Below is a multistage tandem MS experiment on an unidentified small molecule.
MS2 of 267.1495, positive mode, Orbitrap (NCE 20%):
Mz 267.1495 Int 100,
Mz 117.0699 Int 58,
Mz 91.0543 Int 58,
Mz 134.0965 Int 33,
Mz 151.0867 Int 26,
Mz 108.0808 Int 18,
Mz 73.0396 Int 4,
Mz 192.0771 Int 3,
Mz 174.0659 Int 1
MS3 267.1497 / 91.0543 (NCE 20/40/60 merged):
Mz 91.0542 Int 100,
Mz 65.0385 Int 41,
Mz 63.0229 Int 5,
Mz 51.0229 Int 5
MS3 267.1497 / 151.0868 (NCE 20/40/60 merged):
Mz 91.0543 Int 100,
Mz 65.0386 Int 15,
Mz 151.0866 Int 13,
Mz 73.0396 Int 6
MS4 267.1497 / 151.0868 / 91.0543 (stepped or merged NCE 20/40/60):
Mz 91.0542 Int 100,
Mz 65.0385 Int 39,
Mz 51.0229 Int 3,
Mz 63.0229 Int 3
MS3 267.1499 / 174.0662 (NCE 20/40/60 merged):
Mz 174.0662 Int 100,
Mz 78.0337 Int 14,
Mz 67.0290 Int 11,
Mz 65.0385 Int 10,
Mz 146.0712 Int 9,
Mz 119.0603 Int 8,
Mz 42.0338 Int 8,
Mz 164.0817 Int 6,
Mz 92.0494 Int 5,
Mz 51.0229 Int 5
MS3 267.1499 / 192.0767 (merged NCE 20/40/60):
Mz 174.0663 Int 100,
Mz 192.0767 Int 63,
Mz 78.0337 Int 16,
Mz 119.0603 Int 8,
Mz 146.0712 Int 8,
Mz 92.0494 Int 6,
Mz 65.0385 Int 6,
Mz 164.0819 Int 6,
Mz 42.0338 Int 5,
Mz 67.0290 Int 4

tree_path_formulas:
C17H19N2O+, minus C10H12N2O gives C7H7+
C17H19N2O+, minus C9H8 gives C8H11N2O+, minus CH4N2O gives C7H7+
The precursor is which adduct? [M+H]+
Molecular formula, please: C17H18N2O
Connectivity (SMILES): O=C(NCc1ccccc1)NC1Cc2ccccc2C1
What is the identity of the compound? 1-benzyl-3-(2,3-dihydro-1H-inden-2-yl)urea
